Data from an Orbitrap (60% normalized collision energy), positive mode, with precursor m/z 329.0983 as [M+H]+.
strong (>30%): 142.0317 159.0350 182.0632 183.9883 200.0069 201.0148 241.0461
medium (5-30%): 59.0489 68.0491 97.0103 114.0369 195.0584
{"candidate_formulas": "C17H16F4S (+0.4 ppm), C14H20N2O3S2 (-1.6 ppm), C14H15ClF2N4O (+2.4 ppm), C16H21ClO3S (+3.1 ppm); 36 CHNOPSFCl formulas within 5 ppm", "formula": "C14H20N2O3S2", "fragments": "241.0461 C10H13N2OS2+; 201.0148 C7H9N2OS2+; 183.9883 C7H6NOS2+", "rdbe": "6", "groups": "ester, methoxy, thioether, pyrimidine", "smiles": "CCC(Sc1nc2c(c(=O)n1CC)SC(C)C2)C(=O)OC"}
